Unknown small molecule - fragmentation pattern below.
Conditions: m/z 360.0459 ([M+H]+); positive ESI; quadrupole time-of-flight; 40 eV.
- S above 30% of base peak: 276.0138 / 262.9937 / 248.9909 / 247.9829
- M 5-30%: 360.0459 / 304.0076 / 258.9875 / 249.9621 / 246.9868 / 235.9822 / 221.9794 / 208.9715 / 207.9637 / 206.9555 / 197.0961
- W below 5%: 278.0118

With [M+H]+ as the ion type, we get M = 360.0459 - 1.0073 = 359.0386.
Allowing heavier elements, C15H14BrN5O fits at +1.3 ppm (RDBE 11).
Diagnostic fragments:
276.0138 C12H11BrN3+, loss of C3H4N2O
258.9875 C12H8BrN2+, loss of C3H7N3O
247.9829 C10H7BrN3+, loss of C5H8N2O
246.9868 C11H8BrN2+, loss of C4H7N3O
235.9822 C9H7BrN3+, loss of C6H8N2O
Annotated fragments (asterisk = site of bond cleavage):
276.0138 *C1CCCN1c1ncnc2ccc(Br)cc12
247.9829 *CCN(*)c1ncnc2ccc(Br)cc12
235.9822 *CN(*)c1ncnc2ccc(Br)cc12
The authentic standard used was 6-bromo-4-[2-(3-methyl-1,2,4-oxadiazol-5-yl)pyrrolidin-1-yl]quinazoline, C15H14BrN5O, SMILES Cc1noc(C2CCCN2c2ncnc3ccc(Br)cc23)n1.
WARNING: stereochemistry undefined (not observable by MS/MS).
